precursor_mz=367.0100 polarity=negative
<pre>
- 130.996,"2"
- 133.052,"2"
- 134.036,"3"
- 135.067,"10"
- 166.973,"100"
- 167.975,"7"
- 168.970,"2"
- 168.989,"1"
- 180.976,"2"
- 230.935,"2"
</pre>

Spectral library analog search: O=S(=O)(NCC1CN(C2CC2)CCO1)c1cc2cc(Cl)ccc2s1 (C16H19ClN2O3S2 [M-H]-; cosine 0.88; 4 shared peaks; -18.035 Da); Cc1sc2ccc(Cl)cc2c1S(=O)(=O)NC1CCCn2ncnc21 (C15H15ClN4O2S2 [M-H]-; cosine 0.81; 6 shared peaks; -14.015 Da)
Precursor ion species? [M-H]-
Elemental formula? C14H13ClN4O2S2
What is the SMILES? O=S(=O)(NC1CCCn2ncnc21)c1csc2ccc(Cl)cc12
Substance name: 5-chloro-N-{5H,6H,7H,8H-[1,2,4]triazolo[1,5-a]pyridin-8-yl}-1-benzothiophene-3-sulfonamide
MS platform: Bruker timsTOF Pro 2
Energy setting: 40 eV
CCS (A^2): 188.2
